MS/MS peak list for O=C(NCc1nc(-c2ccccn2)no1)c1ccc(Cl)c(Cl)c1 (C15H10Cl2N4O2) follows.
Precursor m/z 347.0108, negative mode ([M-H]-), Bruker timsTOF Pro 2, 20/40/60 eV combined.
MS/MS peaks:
major, > 30 %	199.968
moderate, 5–30 %	163.991,187.968,242.974,347.010
